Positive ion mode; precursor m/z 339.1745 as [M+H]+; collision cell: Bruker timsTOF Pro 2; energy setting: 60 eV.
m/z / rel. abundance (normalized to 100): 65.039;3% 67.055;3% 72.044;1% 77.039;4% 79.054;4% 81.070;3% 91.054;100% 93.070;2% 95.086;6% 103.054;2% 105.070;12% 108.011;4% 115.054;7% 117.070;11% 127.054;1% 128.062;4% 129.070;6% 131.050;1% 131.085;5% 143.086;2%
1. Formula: C17H26N2O3S
2. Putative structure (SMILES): CN(C)S(=O)(=O)CC(=O)NCC1CCC(c2ccccc2)CC1
